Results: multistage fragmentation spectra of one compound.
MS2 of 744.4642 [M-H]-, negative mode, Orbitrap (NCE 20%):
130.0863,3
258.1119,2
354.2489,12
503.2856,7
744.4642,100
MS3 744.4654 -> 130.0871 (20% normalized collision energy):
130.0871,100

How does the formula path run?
C38H62N7O8- -(C32H50N6O6)-> C6H12NO2-
Which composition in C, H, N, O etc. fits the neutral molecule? C38H63N7O8
Q: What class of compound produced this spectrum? Organic acids and derivatives > Carboxylic acids and derivatives > Amino acids, peptides, and analogues
Any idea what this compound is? Neuromedin N
Structural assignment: CCC(C)C(NC(=O)C(Cc1ccc(O)cc1)NC(=O)C1CCCN1C(=O)C(NC(=O)C(N)CCCCN)C(C)CC)C(=O)NC(CC(C)C)C(=O)O
